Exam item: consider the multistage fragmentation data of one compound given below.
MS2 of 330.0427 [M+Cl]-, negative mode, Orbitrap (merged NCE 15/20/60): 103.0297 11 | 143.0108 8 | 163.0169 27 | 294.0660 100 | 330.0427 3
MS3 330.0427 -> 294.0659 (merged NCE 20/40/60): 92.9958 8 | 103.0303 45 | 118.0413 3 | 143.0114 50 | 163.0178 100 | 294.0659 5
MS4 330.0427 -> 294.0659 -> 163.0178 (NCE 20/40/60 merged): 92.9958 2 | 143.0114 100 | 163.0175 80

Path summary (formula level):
C14H9ClF4N3- -(ClH)-> C14H8F4N3- -(C7H5N3)-> C7H3F4-
What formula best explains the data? C14H9F4N3. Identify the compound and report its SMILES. c1c(F)cc(C(F)(F)F)cc1CNc1ccc(C#N)nc1. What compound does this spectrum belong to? 5-({[3-fluoro-5-(trifluoromethyl)phenyl]methyl}amino)pyridine-2-carbonitrile.
